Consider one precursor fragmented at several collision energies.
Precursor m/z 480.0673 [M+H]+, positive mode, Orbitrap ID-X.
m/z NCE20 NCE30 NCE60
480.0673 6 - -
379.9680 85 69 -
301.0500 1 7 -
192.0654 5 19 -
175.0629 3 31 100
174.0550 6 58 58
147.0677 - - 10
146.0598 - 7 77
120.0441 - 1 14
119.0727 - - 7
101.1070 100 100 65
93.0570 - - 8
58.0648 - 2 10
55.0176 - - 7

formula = C21H23BrClN3O3
smiles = CC(Oc1ccc(Cl)cc1Br)C(=O)Nc1ccccc1C(=O)N1CCN(C)CC1
